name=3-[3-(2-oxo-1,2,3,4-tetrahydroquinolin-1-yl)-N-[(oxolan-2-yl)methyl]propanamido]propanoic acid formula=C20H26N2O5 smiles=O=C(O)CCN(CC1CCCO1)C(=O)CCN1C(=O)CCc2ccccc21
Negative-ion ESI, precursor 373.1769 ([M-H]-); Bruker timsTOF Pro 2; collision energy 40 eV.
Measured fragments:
146.0612 100 C9H8NO-
154.0875 62 C8H12NO2-
172.0980 11 C8H14NO3-
144.0463 8 C9H6NO-
70.0303 5 C3H4NO-
Collision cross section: 187.8
